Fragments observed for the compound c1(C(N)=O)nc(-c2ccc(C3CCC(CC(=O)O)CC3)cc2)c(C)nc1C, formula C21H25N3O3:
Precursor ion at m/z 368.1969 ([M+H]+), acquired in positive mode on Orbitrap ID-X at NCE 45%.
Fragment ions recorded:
m/z 79.054, 11 = C6H7+ / 81.070, 75 = C6H9+ / 95.085, 29 = C7H11+ / 123.080, 8 = C8H11O+ / 129.070, 9 = C10H9+ / 183.092, 100 = C12H11N2+ / 195.092, 16 = C13H11N2+ / 195.117, 8 / 237.128, 7 / 259.124, 6 = C18H15N2+ / 323.177, 14 = C20H23N2O2+ / 368.198, 15 = C21H26N3O3+
